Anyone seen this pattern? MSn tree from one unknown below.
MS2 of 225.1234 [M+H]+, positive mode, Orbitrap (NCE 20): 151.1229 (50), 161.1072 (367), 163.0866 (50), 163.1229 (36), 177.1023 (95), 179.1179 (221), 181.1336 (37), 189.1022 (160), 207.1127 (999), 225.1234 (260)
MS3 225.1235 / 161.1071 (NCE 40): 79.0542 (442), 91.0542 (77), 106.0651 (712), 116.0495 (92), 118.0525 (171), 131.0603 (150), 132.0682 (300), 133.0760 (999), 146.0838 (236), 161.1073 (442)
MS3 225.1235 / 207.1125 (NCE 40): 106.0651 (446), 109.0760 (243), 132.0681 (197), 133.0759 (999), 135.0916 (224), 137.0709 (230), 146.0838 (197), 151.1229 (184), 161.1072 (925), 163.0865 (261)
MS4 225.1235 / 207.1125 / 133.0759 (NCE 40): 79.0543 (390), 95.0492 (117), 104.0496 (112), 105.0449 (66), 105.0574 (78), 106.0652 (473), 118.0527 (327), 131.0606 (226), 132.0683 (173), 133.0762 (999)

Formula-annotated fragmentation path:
C11H17N2O3+, minus CH4O3 gives C10H13N2+
C11H17N2O3+, minus H2O gives C11H15N2O2+, minus C3H6O2 gives C8H9N2+
formula: C11H16N2O3
smiles: CCn1cc(C(=O)O)c(C2CCOCC2)n1
